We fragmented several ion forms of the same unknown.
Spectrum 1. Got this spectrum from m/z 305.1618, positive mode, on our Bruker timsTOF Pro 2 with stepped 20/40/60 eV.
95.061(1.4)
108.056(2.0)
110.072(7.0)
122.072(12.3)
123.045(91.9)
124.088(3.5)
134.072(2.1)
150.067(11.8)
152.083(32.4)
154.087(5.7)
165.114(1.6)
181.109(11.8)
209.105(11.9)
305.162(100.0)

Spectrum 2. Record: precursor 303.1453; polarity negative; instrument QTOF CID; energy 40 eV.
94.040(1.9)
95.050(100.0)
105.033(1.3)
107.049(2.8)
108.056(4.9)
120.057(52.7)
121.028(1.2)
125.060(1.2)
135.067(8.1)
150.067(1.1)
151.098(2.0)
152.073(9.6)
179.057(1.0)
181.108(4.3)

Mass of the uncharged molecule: 304.1545 from 305.1618 as [M+H]+; 304.1526 from 303.1453 as [M-H]-.
{"formula": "C15H20N4O3", "fragments": "from the [M-H]- precursor, 152.073 C8H10NO2-, 135.067 C6H7N4-, 120.057 C6H6N3-, 108.056 C5H6N3-, 95.050 C6H7O-", "smiles": "Cc1cc(C(=O)N(C)CC2OCCC2c2ncn[nH]2)oc1C", "name": "N,4,5-trimethyl-N-{[(2S,3S)-3-(1H-1,2,4-triazol-5-yl)oxolan-2-yl]methyl}furan-2-carboxamide"}
